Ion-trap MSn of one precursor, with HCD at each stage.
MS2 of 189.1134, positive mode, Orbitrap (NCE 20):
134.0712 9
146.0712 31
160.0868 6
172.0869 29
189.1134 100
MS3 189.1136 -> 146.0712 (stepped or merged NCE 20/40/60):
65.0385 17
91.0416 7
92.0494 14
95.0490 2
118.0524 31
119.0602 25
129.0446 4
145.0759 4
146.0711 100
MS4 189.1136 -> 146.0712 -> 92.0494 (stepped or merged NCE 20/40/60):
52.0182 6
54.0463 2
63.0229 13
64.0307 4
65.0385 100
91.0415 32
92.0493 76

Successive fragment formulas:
C10H13N4+ -(C2H5N)-> C8H8N3+ -(C2H2N2)-> C6H6N+
Q: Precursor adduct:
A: [M+H]+
Q: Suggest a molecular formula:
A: C10H12N4
Q: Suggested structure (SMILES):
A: NC1CN(c2nc3ccccc3[nH]2)C1
